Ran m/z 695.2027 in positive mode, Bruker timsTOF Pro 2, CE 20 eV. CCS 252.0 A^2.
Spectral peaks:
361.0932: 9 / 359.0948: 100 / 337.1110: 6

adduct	[2M+Na]+
formula	C15H17FN4O2S
